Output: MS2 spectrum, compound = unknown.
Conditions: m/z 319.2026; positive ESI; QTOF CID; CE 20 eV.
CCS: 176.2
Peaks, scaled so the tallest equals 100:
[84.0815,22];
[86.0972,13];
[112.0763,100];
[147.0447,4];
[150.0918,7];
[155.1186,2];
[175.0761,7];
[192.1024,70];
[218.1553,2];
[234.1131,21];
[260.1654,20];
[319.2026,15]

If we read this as [M+H]+, the neutral should be 319.2026 - 1.0073 = 318.1953 Da.
Mass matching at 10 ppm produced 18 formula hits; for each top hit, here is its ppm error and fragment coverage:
C11H26N8OS +0.9 ppm, 65%
C18H26N2O3 +3.1 ppm, 92%
C13H27ClN6O +5.8 ppm, 89%
C12H27N6O2P +6.3 ppm, 61%
The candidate C18H26N2O3 wins on explained fragment intensity; error +3.1 ppm, RDBE 7.
Working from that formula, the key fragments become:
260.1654 C16H22NO2+, loss of C2H5NO
234.1131 C13H16NO3+, loss of piperidine (C5H11N)
192.1024 C11H14NO2+, loss of C7H13NO
175.0761 C11H11O2+, loss of C7H16N2O
112.0763 C6H10NO+, loss of C12H17NO2
86.0972 C5H12N+, loss of C13H15NO3
84.0815 C5H10N+, loss of C13H17NO3; tetrahydropyridinium (piperidine type)
The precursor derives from N-[1-(2-ethoxyphenyl)-3-oxo-3-(piperidin-1-yl)propyl]acetamide (C18H26N2O3), SMILES CCOc1ccccc1C(CC(=O)N1CCCCC1)NC(C)=O.
